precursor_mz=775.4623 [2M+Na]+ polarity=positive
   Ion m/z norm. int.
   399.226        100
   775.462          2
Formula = C21H32N2O4
Precursor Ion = C42H64N4NaO8+
Instrument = Bruker timsTOF Pro 2
Collision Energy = 20/40/60 eV combined
Ccs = 275.5
